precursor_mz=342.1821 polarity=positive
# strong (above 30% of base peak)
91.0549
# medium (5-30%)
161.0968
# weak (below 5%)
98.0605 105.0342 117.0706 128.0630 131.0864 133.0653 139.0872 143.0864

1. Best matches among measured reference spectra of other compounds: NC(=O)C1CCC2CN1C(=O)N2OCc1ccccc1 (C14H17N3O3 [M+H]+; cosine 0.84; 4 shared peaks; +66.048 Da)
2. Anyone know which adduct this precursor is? [M+H]+
3. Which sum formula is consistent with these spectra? C19H23N3O3
4. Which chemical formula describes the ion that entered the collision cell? C19H24N3O3+
5. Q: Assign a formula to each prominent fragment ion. 161.0968 C11H13O+, 117.0706 C9H9+, 91.0549 C7H7+
6. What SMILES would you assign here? Cc1noc(C2CC2)c1NC(=O)NC(c1ccccc1)C1CCCO1
7. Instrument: Bruker timsTOF Pro 2
8. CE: 40 eV
9. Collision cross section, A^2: 178.8
